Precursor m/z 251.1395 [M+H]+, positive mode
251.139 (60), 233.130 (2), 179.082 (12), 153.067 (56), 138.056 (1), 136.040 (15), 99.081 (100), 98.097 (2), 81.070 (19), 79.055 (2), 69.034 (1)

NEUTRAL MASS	250.1317
FORMULA	C13H18N2O3
NAME	5-cyclopropyl-N-[1-(oxolan-2-yl)ethyl]-1,2-oxazole-3-carboxamide
SMILES	CC(NC(=O)c1cc(C2CC2)on1)C1CCCO1
INSTRUMENT	Bruker timsTOF Pro 2
COLLISION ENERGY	20 eV
CCS	157.3
